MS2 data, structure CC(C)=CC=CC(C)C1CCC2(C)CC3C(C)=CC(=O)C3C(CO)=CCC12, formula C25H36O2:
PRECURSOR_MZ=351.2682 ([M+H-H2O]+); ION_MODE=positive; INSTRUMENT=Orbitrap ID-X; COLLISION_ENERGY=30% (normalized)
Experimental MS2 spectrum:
mz <- c(107.085, 109.065, 109.101, 133.101, 159.117, 199.148, 295.206, 351.269)
intensity <- c(231, 295, 665, 219, 178, 460, 227, 999)
